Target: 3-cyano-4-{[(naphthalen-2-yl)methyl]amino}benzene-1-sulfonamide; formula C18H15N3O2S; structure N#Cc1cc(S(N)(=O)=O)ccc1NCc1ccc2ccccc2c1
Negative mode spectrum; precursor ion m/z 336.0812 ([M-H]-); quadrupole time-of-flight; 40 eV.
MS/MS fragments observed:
+++ 30-100% | 168.000,181.008,255.092,256.101,257.108
++ 5-30% | 77.965,102.035,104.038,114.022,115.030,127.055,129.046,153.997,195.010,272.095,336.081
